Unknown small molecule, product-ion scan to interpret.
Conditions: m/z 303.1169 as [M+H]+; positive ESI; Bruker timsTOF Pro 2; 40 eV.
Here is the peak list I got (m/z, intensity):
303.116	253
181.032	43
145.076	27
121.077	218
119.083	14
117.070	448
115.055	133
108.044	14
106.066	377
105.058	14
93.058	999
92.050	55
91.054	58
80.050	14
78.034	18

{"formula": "C16H18N2O2S", "smiles": "O=S(=O)(NCCc1cccnc1)c1ccc2c(c1)CCC2"}
